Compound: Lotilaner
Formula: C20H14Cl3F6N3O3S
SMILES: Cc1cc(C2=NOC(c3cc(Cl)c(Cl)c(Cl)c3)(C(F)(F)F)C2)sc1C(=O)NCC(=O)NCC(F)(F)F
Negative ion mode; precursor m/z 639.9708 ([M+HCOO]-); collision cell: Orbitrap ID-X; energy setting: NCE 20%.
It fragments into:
**+ [<5%]** 65.9946
**++ [5-30%]** 161.0166,573.9575
**+++ [>30%]** 593.9634,181.0228
